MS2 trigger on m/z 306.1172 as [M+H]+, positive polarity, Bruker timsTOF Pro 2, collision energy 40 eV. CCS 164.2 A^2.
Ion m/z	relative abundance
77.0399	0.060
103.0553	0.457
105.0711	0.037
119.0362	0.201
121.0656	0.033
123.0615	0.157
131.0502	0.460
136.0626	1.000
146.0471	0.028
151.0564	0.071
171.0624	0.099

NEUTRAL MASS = 305.1088
PRECURSOR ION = C14H14F2N5O+
FORMULA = C14H13F2N5O
RDBE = 10
GROUPS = benzene ring, imidazole, pyrimidine
SMILES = CC(Nc1ncnc2nc[nH]c12)c1ccccc1OC(F)F
